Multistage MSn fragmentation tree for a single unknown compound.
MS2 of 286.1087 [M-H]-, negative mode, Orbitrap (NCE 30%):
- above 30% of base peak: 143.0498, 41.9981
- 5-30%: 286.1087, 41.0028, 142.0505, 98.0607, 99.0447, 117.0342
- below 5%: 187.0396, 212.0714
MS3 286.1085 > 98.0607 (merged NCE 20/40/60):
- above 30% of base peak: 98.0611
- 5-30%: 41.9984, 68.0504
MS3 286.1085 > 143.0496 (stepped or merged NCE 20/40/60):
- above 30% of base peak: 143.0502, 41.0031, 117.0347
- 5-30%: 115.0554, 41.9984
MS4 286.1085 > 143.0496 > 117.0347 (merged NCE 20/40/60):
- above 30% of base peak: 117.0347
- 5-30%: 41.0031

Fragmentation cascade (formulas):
C16H16NO4- -(C11H8O3)-> C5H8NO-
C16H16NO4- -(C6H9NO3)-> C10H7O- -(C2H2)-> C8H5O-
{"formula": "C16H17NO4", "smiles": "O=C(O)CCCCNC(=O)c1occc1-c1ccccc1"}
